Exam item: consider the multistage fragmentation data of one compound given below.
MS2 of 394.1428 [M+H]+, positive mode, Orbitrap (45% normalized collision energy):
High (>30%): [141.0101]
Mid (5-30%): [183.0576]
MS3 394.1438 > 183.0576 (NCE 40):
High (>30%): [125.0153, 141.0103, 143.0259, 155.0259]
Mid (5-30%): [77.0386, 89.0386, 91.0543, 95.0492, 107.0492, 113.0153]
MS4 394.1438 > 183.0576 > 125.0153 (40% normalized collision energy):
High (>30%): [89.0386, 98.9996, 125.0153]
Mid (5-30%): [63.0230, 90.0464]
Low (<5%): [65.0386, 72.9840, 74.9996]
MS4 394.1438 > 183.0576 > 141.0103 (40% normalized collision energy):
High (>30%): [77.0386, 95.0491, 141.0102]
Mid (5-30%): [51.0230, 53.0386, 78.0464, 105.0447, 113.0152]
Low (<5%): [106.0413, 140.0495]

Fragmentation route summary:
C21H21ClN5O+ -(C11H9N5)-> C10H12ClO+ -(C3H6O)-> C7H6Cl+
C21H21ClN5O+ -(C11H9N5)-> C10H12ClO+ -(C3H6)-> C7H6ClO+
1. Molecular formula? C21H20ClN5O
2. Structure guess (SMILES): CC(C)Oc1cc(Cl)ccc1CNc1cc(-c2ccccc2)nc2ncnn12
